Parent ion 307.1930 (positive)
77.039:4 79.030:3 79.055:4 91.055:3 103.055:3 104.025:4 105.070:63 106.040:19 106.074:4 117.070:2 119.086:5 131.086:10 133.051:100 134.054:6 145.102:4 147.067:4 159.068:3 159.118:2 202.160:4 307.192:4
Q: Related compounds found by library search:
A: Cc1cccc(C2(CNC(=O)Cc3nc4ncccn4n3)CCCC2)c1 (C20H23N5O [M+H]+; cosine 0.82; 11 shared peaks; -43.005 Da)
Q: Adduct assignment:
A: [M+H]+
Q: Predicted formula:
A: C19H22N4
Q: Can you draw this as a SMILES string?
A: c1cc(C)ccc1CCC1CCN(c2cnc(C#N)cn2)CC1
Q: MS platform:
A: Bruker timsTOF Pro 2
Q: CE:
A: 40 eV
Q: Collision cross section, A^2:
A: 183.4
